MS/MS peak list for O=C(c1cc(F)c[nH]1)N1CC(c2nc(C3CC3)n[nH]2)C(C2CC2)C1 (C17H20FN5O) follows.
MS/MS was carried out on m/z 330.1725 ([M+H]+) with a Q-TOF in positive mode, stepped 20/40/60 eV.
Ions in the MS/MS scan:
TALL:
330.173 [C17H21FN5O+]	245.140 [C13H17N4O+]	219.161 [C12H19N4+]	190.134 [C11H16N3+]
MEDIUM:
188.119	148.088	136.088	110.072 [C5H8N3+]
